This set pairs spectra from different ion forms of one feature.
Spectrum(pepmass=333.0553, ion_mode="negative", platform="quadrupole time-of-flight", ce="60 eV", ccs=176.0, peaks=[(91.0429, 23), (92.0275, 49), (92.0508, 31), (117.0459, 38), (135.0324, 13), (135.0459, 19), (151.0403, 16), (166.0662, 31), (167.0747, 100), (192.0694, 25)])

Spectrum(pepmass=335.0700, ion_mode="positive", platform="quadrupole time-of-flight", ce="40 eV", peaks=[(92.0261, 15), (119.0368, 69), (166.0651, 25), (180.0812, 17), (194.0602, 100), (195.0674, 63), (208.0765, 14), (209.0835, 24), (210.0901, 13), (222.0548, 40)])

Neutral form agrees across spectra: 334.0626 from 333.0553 as [M-H]-, 334.0627 from 335.0700 as [M+H]+.
formula: C15H14N2O5S
fragments: from the [M+H]+ precursor, 119.0368 C7H5NO+; 92.0261 C6H4O+
smiles: COC(=O)c1ccc(S(=O)(=O)Nc2ccccc2C(N)=O)cc1
